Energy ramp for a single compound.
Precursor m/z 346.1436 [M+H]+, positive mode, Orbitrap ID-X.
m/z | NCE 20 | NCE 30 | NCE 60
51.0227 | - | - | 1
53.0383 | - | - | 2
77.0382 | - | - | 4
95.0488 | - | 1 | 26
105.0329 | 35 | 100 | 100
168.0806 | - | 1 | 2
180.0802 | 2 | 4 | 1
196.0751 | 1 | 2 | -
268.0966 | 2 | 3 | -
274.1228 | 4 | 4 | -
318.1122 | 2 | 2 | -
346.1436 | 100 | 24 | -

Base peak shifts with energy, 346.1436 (C22H20NO3+) first, then 105.0329 (C7H5O+) at the top of the ramp.
Note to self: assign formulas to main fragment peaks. 105.0329 C7H5O+; 95.0488 C6H7O+
Give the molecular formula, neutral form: C22H19NO3
What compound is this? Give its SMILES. CCOC(=O)c1ccc(N(C(=O)c2ccccc2)c2ccccc2)cc1
Compound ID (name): ethyl 4-(benzoylanilino)benzoate
